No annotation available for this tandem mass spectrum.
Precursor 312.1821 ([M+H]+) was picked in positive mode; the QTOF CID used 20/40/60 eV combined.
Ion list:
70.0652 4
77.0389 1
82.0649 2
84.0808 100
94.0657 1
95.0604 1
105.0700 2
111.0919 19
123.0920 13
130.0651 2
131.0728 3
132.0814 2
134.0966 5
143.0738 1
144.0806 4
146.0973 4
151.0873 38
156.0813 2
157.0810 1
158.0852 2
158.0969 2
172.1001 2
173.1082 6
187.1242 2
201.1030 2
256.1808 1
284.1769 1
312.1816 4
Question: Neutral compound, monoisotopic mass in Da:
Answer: 311.1746
Question: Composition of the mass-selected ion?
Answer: C17H22N5O+
Question: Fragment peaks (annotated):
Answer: 144.0806 C10H10N+; 134.0966 C9H12N+; 131.0728 C9H9N+; 84.0808 C5H10N+; 70.0652 C4H8N+
Question: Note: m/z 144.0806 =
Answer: C10H10N+
Question: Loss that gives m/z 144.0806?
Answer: C7H12N4O
Question: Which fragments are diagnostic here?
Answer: 70.0652 = pyrrolinium (proline/pyrrolidine immonium)
Question: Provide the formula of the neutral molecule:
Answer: C17H21N5O
Question: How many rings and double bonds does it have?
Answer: 10
Question: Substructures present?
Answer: amide, secondary amine, benzene ring, pyrrolidine
Question: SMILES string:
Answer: Cc1ccc2c(c1)CCN2C(=O)c1cn(CC2CCCN2)nn1
